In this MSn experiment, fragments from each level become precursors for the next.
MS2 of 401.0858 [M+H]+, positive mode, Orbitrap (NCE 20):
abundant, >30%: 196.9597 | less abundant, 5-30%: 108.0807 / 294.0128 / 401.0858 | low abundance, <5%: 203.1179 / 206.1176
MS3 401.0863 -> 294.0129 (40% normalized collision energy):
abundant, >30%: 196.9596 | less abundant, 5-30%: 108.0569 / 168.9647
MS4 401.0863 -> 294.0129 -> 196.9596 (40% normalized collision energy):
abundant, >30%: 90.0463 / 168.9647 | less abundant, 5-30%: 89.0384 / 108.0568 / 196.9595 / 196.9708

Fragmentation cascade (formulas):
C20H22BrN2O2+ -(C7H9N)-> C13H13BrNO2+ -(C5H7NO)-> C8H6BrO+
- Write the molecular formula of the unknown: C20H21BrN2O2
- Annotated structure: Cc1ccc(Br)c(C(=O)N2CCC(C(=O)N(C)c3ccccc3)C2)c1
